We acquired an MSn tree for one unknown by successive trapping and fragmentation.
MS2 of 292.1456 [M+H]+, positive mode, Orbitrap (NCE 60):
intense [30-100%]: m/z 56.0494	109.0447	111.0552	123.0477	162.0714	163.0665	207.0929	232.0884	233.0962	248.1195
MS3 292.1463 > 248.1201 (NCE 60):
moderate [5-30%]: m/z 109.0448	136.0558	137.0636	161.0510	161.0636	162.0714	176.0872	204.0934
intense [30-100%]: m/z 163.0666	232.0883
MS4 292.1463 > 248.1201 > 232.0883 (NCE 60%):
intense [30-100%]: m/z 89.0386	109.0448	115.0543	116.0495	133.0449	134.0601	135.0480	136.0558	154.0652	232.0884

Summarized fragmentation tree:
C15H19FN3O2+ -(C2H4O)-> C13H15FN3O+ -(CH4)-> C12H11FN3O+
FORMULA: C15H18FN3O2
SMILES: C1(C)CC(=O)NN=C1c1ccc(N2CCOCC2)c(F)c1
